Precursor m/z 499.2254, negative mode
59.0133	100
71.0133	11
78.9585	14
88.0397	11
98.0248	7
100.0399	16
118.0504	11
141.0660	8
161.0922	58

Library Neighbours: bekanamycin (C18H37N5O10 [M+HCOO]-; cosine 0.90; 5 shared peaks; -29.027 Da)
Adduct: [M+HCOO]-
Neutral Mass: 454.2275
Candidate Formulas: C26H37ClF2S (-0.1 ppm), C17H34N4O10 (-0.7 ppm), C19H37ClFN4O3P (-0.9 ppm), C24H36FO5P (-2.7 ppm); 71 CHNOPSFCl formulas within 5 ppm
Formula: C17H34N4O10
Fragments: 118.0504 C4H8NO3-; 100.0399 C4H6NO2-; 88.0397 C3H6NO2-; 71.0133 C3H3O2-; 59.0133 C2H3O2-
Diagnostic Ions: 59.0133 = acetate or sugar cross-ring ion
Class: Carbohydrates and carbohydrate conjugates
Np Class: Carbohydrates > Polyols
Smiles: NCC1OC(OC2C(N)CC(N)C(O)C2OC2OC(CO)C(O)C2O)C(N)C(O)C1O
Name: ribostamycin
Main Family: Streptomycetaceae
Instrument: Orbitrap ID-X
Collision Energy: 60% (normalized)
